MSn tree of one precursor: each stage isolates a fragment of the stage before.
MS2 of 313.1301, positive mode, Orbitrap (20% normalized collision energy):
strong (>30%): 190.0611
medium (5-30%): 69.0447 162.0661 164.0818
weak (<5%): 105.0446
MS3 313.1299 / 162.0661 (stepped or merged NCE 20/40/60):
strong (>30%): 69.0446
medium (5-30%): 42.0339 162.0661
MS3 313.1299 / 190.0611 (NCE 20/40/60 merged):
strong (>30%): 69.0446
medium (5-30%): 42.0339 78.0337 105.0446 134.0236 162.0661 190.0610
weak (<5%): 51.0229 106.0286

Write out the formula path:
C16H17N4O3+, minus C8H9NO2 gives C8H8N3O+
C16H17N4O3+, minus C7H9NO gives C9H8N3O2+
- Fragmented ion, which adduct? [M+H]+
- Chemical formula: C16H16N4O3
- SMILES: c1cc(OC)ccc1NC(=O)c1cccn1Cc1noc(C)n1
